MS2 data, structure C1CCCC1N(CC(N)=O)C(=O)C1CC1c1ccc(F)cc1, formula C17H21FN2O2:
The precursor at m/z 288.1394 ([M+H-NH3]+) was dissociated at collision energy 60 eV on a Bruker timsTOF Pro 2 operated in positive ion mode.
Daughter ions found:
+++ (above 30% of base peak): [109.0457,115.0551,125.0393,133.0456,145.0456]
++ (5-30%): [135.0618]
+ (below 5%): [89.0392,99.0242,162.0476]
